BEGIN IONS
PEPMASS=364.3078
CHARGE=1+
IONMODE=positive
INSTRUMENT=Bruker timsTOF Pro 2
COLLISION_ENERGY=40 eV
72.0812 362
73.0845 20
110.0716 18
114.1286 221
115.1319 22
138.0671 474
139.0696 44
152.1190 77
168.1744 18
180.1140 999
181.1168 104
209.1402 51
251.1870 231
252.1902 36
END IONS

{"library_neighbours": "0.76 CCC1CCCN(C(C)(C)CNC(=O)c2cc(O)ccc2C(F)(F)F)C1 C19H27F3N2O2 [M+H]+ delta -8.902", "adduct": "[M+H]+", "formula": "C20H37N5O", "smiles": "CCC1CCCN(C(C)(C)CNC(=O)Nc2c(C)nn(C(C)C)c2C)C1"}
